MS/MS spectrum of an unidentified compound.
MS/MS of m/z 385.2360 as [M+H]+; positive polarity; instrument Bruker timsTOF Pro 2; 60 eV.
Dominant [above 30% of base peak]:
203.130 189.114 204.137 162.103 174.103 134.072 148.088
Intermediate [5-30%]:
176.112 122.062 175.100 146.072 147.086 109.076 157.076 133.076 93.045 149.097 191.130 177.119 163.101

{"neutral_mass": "384.2274", "precursor_ion": "C20H29N6O2+", "fragments": "203.130 C11H15N4+, 189.114 C10H13N4+, 175.100 C9H11N4+, 174.103 C10H12N3+, 162.103 C9H12N3+, 148.088 C8H10N3+, 134.072 C7H8N3+, 122.062 C7H8NO+", "formula": "C20H28N6O2", "rdbe": "10", "groups": "amide, tertiary amine, aniline nitrogen, pyrrolidine, pyrimidine", "smiles": "Cc1nc(C(=O)N2CCc3c(C)noc3C2)nc(N2CCC(N(C)C)C2)c1C"}
